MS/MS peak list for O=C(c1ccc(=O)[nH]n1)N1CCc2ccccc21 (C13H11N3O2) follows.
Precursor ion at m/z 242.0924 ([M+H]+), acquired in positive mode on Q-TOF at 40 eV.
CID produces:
**LOW ABUNDANCE, ≤ 5 %** 68.013 / 117.065 / 91.053 / 128.049 / 103.056 / 116.048
**LESS ABUNDANT, 5–30 %** 67.029 / 146.060
**ABUNDANT, > 30 %** 95.024 / 123.019 / 118.066 / 120.080
CCS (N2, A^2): 152.3
